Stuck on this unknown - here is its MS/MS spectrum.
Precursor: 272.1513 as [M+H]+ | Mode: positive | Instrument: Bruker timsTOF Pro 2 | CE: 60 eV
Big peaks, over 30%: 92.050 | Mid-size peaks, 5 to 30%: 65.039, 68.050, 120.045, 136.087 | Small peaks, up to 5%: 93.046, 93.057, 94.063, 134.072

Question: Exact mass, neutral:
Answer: 271.1433
Question: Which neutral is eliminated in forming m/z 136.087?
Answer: C7H8N2O
Question: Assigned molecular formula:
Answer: C14H17N5O
Question: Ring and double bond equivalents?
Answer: 9
Question: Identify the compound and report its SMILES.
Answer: Cc1cncc(C(=O)NC2CCCn3nc(C)nc32)c1
Question: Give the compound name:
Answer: 5-methyl-N-{2-methyl-5H,6H,7H,8H-[1,2,4]triazolo[1,5-a]pyridin-8-yl}pyridine-3-carboxamide
